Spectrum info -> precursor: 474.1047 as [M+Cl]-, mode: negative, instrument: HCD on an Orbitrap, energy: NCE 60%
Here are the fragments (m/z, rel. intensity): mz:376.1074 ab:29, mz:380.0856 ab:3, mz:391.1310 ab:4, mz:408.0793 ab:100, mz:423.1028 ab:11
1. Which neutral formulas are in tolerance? C26H21N3O2S (-0.3 ppm), C18H31ClNO5PS (+0.9 ppm), C18H25N5O4S2 (+1.1 ppm), C17H29NO8S2 (+4.2 ppm); 118 CHNOPSFCl formulas within 5 ppm
2. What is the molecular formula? C26H21N3O2S
3. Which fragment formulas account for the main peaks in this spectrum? 423.1028 C25H17N3O2S-
4. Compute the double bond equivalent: 18
5. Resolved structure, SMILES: COc1ccc2cc(-c3nc(-c4ccc([S+](C)[O-])cc4)[nH]c3-c3ccncc3)ccc2c1
